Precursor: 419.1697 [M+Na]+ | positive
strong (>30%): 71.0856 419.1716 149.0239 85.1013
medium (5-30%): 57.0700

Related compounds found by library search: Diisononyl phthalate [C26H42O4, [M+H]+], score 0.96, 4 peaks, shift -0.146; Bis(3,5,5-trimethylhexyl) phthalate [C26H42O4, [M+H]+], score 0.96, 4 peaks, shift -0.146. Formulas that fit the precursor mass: C21H24N4O4 (+1.8 ppm), C18H31ClF2N2OS (-2.2 ppm), C17H29FO9 (+2.3 ppm), C9H24F4N10OS (+3.4 ppm), C20H35Cl2FS (-4.0 ppm); 46 CHNOPSFCl formulas within 5 ppm. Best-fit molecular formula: C21H24N4O4. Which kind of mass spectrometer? Orbitrap ID-X. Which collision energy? NCE 20.
